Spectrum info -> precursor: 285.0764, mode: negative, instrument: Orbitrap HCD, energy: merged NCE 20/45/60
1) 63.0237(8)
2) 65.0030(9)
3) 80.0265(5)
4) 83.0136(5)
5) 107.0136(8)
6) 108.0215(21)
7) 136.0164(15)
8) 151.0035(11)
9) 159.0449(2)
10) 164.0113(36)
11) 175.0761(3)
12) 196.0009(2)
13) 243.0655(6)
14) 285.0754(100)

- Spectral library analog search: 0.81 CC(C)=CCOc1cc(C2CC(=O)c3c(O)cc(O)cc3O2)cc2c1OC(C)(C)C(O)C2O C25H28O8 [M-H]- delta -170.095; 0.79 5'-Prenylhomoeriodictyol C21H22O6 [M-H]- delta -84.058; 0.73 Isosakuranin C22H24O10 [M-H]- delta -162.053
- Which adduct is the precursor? [M-H]-
- Possible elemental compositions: C16H14O5 (-1.6 ppm), C12H10F4N4 (-1.7 ppm), C8H16ClFN4O4 (-2.6 ppm), C11H23ClO2S2 (+3.1 ppm), C17H15FOS (+3.2 ppm); 23 CHNOPSFCl formulas within 5 ppm
- Which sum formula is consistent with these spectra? C16H14O5
- Proposed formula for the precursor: C16H13O5-
- Chemical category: Phenylpropanoids and polyketides > Flavonoids > O-methylated flavonoids
- Biosynthetic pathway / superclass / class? Shikimates and Phenylpropanoids / Flavonoids / Flavanones
- Structure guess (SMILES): c1c(O)cc(O)c2c1OC(c1ccc(OC)cc1)CC2=O
- Name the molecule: Isosakuranetin
- Taxa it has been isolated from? Chromolaena odorata, Artemisia campestris and 32 more
